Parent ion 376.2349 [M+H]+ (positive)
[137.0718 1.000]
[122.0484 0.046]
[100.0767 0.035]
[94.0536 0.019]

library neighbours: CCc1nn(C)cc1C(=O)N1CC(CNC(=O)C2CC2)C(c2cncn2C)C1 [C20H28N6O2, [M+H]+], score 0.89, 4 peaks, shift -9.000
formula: C19H29N5O3
fragments: 137.0718 C7H9N2O+; 100.0767 C5H10NO+
smiles: c1(C2CC(OC)CN2C(=O)c2cc(C(C)C)n(C(C)(C)C)n2)nnc(C)o1
instrument: Bruker timsTOF Pro 2
collision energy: 60 eV
ccs: 192.3
